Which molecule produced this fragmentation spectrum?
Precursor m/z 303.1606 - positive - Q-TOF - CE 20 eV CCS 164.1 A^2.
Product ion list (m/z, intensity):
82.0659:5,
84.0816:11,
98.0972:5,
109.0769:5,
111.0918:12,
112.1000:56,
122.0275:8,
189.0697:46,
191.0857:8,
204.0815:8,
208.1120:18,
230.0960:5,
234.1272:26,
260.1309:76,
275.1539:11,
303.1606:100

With [M+H]+ as the ion type, we get M = 303.1606 - 1.0073 = 302.1533.
Got 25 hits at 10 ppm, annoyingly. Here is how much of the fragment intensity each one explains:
C19H18N4 +0.6 ppm, 97%
C9H16F2N10 +1.9 ppm, 100%
C11H22N6O2S +2.7 ppm, 100%
C13H23ClN4O2 +7.8 ppm, 92%
C12H23N4O3P +8.4 ppm, 97%
Tie-break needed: C11H22N6O2S = C9H16F2N10 on fragment coverage. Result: C11H22N6O2S (+2.7 ppm, RDBE 4).
Taking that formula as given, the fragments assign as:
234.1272 C9H20N3O2S+, loss of C2H3N3
208.1120 C7H18N3O2S+, loss of C4H5N3
191.0857 C7H15N2O2S+, loss of C4H8N4
189.0697 C7H13N2O2S+, loss of C4H10N4
112.1000 C6H12N2+, loss of C5H11N4O2S
111.0918 C6H11N2+, loss of C5H12N4O2S
84.0816 C5H10N+, loss of C6H13N5O2S
Bond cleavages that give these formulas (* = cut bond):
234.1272 *C1CN(CCNS(C)(=O)=O)CC1N(C)C
208.1120 *C(CN(*)CCNS(C)(=O)=O)N(C)C
191.0857 *C1CN(CCNS(C)(=O)=O)CC1*
189.0697 *C1CN(CCNS(C)(=O)=O)CC1*
Everything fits N-{2-[(3R,4S)-3-(dimethylamino)-4-(1H-1,2,3-triazol-1-yl)pyrrolidin-1-yl]ethyl}methanesulfonamide, C11H22N6O2S, SMILES CN(C)C1CN(CCNS(C)(=O)=O)CC1n1ccnn1.
Can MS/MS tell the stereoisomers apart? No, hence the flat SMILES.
